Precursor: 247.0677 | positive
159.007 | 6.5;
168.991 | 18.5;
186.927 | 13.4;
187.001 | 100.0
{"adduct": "[M+H-H2O]+", "candidate_formulas": "C13H10F2N2O2 (-0.2 ppm), C18H13Cl (+1.6 ppm), C8H13F5N2S (-3.7 ppm), C9H17N2O3PS (+4.7 ppm); 17 CHNOPSFCl formulas within 5 ppm", "formula": "C13H10F2N2O2", "instrument": "Orbitrap ID-X", "collision_energy": "NCE 20%"}
